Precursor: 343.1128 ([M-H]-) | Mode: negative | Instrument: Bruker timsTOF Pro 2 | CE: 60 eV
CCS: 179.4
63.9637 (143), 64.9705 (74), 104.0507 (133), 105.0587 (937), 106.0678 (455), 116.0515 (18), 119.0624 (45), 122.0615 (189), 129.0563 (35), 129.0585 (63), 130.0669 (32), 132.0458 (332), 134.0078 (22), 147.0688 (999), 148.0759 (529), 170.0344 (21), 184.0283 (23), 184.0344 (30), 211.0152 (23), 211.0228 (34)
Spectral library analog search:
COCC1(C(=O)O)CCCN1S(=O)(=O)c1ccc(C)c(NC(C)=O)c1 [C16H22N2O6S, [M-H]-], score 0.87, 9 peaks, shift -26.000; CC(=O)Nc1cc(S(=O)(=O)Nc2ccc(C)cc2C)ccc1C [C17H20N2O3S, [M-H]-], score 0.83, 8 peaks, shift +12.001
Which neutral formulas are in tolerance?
C18H20N2O3S (+1.8 ppm), C16H22F2N2S2 (+2.4 ppm), C9H21ClN6O6 (-3.0 ppm), C18H20F4S (-6.1 ppm), C19H21O4P (+6.8 ppm); 80 CHNOPSFCl formulas within 10 ppm
Formula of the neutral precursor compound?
C18H20N2O3S
Chemical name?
N-{2-methyl-5-[(2-phenylcyclopropyl)sulfamoyl]phenyl}acetamide
Putative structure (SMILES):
CC(=O)Nc1cc(S(=O)(=O)NC2CC2c2ccccc2)ccc1C
